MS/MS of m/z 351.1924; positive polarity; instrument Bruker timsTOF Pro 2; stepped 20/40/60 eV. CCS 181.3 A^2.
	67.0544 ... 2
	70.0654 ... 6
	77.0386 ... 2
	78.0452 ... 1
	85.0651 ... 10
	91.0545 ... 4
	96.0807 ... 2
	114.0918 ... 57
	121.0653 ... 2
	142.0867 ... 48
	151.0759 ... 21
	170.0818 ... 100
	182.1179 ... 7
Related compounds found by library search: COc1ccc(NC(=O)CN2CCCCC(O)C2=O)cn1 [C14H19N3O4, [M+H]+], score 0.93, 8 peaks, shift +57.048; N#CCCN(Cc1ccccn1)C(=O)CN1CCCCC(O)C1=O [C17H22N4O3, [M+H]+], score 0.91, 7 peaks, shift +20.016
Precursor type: [M+H]+
Exact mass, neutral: 350.1842
Possible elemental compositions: C18H32ClFOS (+1.4 ppm), C11H24ClFN10 (-1.9 ppm), C18H26N2O5 (+2.7 ppm), C19H27FN2OS (+6.6 ppm), C15H30N2O5S (-6.9 ppm); 42 CHNOPSFCl formulas within 10 ppm
Which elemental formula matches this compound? C18H26N2O5
Interpreted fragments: 182.1179 C10H16NO2+; 170.0818 C8H12NO3+; 151.0759 C9H11O2+; 142.0867 C7H12NO2+; 114.0918 C6H12NO+; 91.0545 C7H7+; 85.0651 C5H9O+; 70.0654 C4H8N+
Fragment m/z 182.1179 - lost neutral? C8H11NO3
What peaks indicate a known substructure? 91.0545 = benzyl/tropylium, 77.0386 = phenyl
Compute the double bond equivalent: 7
Q: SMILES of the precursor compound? COc1cc(CN(C)C(=O)CN2CCCCC(O)C2=O)cc(OC)c1
